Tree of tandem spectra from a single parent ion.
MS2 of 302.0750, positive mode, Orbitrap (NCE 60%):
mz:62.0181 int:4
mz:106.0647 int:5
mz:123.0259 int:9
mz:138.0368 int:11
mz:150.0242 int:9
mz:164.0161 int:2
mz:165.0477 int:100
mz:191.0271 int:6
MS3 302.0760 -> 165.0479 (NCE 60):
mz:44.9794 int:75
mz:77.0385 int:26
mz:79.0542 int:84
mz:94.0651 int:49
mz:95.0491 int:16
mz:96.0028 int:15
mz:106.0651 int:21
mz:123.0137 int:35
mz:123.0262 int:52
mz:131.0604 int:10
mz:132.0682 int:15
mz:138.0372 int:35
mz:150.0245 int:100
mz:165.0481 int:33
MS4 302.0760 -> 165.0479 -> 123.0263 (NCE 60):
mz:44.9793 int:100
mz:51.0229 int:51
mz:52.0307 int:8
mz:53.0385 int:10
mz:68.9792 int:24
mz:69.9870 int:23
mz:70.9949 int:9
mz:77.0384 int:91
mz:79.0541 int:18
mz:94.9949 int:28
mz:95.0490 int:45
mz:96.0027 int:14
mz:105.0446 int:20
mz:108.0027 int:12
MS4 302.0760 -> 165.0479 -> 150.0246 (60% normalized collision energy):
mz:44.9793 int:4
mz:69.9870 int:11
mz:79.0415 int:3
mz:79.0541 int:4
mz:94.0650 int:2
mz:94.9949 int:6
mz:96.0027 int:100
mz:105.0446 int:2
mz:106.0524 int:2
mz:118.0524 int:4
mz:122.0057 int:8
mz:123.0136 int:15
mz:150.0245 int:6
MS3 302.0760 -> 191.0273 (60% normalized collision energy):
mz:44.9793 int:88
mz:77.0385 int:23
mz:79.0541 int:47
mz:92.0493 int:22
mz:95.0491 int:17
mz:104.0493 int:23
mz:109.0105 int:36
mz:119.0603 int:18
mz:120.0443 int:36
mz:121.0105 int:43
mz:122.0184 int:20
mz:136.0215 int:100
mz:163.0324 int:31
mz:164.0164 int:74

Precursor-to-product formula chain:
C15H13FN3OS+ -(C7H4FNO)-> C8H9N2S+ -(CH2N2)-> C7H7S+
C15H13FN3OS+ -(C7H4FNO)-> C8H9N2S+ -(CH3)-> C7H6N2S+
C15H13FN3OS+ -(C6H6FN)-> C9H7N2OS+
1. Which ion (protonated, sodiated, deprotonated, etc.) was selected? [M+H]+
2. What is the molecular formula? C15H12FN3OS
3. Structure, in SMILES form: Cc1ccc2nc(NC(=O)Nc3ccc(F)cc3)sc2c1
